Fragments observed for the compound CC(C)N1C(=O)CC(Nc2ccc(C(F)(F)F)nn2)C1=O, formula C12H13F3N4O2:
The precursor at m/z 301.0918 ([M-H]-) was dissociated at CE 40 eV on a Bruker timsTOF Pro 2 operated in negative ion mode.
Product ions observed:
m/z         intensity % label
94.010      32
114.016     16          C5H2F2N-
135.017     7
153.067     5           C7H9N2O2-
161.033     12          C6H4F3N2-
162.029     100         C5H3F3N3-
169.022     4           C7H3F2N2O-
175.013     4
186.028     6           C7H3F3N3-
188.044     30          C7H5F3N3-
189.037     4
201.016     6
Collision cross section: 164.6
